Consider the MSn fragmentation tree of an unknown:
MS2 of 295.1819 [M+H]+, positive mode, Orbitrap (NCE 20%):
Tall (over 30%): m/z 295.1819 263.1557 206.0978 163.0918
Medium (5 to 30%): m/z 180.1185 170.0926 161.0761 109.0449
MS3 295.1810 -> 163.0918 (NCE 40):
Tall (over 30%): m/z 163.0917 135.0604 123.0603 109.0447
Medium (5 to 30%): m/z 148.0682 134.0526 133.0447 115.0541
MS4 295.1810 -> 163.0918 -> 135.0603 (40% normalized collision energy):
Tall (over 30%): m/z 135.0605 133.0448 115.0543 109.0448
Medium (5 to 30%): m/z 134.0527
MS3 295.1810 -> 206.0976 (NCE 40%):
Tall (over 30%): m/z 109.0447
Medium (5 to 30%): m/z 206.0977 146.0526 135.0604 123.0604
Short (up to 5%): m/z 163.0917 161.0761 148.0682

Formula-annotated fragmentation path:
C16H24FN2O2+ -(C5H12N2O2)-> C11H12F+ -(C2H4)-> C9H8F+
C16H24FN2O2+ -(C4H11NO)-> C12H13FNO+
Formula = C16H23FN2O2
Smiles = COCC(C)NC(=O)N1CCC(Cc2ccc(F)cc2)C1
